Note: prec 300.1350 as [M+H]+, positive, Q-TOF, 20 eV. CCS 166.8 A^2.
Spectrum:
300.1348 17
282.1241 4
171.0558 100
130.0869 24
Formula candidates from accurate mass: C9H23ClN5O2P (-0.2 ppm), C8H19ClFN7O2 (+1.5 ppm), C16H17N3O3 (+2.4 ppm), C8H22ClN7OS (-6.0 ppm), C13H21N3O3S (-8.8 ppm); 31 CHNOPSFCl formulas within 10 ppm. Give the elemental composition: C16H17N3O3. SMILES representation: c1cccc(-c2n[nH]cc2C(=O)N2CCCC(C(=O)O)C2)c1. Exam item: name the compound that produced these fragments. 1-(3-phenyl-1H-pyrazole-4-carbonyl)piperidine-3-carboxylic acid.
